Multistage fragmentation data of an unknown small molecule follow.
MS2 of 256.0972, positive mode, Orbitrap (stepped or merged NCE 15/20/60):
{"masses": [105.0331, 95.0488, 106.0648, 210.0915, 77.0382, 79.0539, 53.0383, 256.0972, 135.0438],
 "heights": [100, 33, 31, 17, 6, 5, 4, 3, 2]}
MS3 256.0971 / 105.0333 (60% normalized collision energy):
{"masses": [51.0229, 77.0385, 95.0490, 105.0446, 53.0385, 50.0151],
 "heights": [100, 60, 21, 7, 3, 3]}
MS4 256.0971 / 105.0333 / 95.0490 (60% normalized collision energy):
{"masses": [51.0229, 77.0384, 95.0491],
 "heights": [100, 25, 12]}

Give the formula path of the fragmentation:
C15H14NO3+, minus C8H9NO2 gives C7H5O+
{"adduct": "[M+H]+", "formula": "C15H13NO3", "smiles": "OC(=O)C(NC(=O)c1ccccc1)c1ccccc1", "name": "(R)-2-Benzamido-2-phenylacetic acid"}
